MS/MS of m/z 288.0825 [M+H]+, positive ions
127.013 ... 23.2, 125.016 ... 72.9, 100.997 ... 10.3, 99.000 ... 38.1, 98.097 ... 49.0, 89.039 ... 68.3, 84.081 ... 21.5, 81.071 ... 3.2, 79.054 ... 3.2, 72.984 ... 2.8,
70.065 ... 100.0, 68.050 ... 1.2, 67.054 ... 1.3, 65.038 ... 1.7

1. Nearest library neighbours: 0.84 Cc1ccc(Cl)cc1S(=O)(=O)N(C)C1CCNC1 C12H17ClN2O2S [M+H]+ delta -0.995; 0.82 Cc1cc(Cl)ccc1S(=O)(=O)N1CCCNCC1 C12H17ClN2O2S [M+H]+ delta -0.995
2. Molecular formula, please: C13H18ClNO2S
3. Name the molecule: 1-(4-chloro-3-methylbenzenesulfonyl)azepane
4. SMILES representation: Cc1cc(S(=O)(=O)N2CCCCCC2)ccc1Cl
5. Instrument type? Bruker timsTOF Pro 2
6. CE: 60 eV
7. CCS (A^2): 160.8
